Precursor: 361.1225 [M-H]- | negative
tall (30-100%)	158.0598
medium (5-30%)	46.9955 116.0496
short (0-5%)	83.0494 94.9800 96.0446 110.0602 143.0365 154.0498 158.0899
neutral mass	362.1300
formula	C18H22N2O4S
fragments	46.9955 CH3S-
rdbe	9
class	Amino acids, peptides, and analogues
smiles	CSCCC(NC(=O)CCn1cc(C(C)=O)c2ccccc21)C(=O)O
instrument	Orbitrap ID-X
collision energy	60% (normalized)
